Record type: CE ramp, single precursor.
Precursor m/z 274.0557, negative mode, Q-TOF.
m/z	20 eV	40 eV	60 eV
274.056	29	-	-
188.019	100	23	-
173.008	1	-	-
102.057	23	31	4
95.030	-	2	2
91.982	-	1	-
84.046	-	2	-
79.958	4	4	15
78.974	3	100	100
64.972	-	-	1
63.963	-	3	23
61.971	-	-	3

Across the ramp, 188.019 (C7H7FNO2S-) is the base peak at the low end and 78.974 (HNO2S-) at the high end.
adduct	[M-H]-
formula	C11H14FNO4S
smiles	O=C(O)CCCNS(=O)(=O)Cc1ccc(F)cc1
